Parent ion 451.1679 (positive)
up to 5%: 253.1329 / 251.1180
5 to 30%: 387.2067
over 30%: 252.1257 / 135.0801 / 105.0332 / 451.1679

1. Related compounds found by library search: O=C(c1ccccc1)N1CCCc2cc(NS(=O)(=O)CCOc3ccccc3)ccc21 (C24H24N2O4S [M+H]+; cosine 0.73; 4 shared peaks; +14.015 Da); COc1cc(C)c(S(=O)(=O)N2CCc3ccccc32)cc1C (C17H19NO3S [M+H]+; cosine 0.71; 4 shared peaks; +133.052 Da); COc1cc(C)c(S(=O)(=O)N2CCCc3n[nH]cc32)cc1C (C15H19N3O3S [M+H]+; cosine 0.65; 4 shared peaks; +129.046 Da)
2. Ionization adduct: [M+H]+
3. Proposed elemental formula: C25H26N2O4S
4. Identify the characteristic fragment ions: 105.0332 = benzoyl
5. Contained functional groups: amide, methoxy, aniline nitrogen, sulfonamide, benzene ring
6. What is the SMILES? N1(C(=O)c2ccccc2)CCCc2ccc(NS(=O)(=O)CCc3ccc(OC)cc3)cc21
7. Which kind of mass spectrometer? Orbitrap ID-X
8. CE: NCE 20%
